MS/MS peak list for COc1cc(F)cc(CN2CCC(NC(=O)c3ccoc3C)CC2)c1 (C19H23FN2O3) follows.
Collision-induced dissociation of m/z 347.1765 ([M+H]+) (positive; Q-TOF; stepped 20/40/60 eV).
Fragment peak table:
{82.066, 0.02}, {83.029, 0.05}, {91.055, 0.06}, {95.030, 0.02}, {96.037, 0.04}, {109.029, 0.62}, {109.045, 0.17}, {139.056, 0.82}, {192.102, 0.03}, {222.129, 0.23}, {347.177, 1.00}
Collision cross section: 181.7
